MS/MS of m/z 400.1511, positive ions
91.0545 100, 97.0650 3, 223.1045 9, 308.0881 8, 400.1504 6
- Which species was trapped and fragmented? [M+H]+
- Molecular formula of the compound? C18H23F2N3O3S
- Assign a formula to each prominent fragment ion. 308.0881 C11H16F2N3O3S+, 91.0545 C7H7+
- Key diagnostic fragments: 91.0545 = benzyl/tropylium
- RDBE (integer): 8
- Report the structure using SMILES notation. O=S(=O)(c1cnn(CC(F)F)c1)N(Cc1ccccc1)CC1CCOCC1
- MS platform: Bruker timsTOF Pro 2
- Which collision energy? 20 eV
- CCS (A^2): 192.3
